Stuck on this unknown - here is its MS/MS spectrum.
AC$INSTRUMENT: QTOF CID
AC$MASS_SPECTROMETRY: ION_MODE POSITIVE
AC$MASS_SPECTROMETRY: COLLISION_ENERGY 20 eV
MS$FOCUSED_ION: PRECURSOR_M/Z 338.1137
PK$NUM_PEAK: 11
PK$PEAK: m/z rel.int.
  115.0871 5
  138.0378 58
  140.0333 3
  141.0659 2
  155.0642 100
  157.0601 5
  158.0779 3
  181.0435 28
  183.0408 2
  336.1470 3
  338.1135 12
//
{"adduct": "[M+H]+", "formula": "C16H17F2N3OS", "smiles": "O=C(NCCc1cc(F)ccc1F)NCc1csc(C2CC2)n1", "name": "3-[(2-cyclopropyl-1,3-thiazol-4-yl)methyl]-1-[2-(2,5-difluorophenyl)ethyl]urea"}
